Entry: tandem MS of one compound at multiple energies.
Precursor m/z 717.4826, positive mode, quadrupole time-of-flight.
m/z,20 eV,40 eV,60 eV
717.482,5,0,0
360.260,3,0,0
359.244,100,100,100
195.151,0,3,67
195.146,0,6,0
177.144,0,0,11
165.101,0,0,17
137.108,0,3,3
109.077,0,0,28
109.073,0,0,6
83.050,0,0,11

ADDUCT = [2M+H]+
FORMULA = C20H30N4O2
SMILES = Cc1n[nH]c(C)c1CC(C)C(=O)N1C2CCC1CN(C(=O)C1(C)CC1)C2
